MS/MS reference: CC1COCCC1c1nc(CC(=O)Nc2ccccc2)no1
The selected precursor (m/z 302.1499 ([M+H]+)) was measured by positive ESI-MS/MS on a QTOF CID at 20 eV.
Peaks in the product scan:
**abundant** 302.1505 / 176.0824 / 284.1401 / 94.0659
**less abundant** 209.0927 / 183.1134 / 99.0811 / 181.0979 / 120.0455
**low abundance** 159.0558 / 97.0655 / 165.1033 / 127.0761
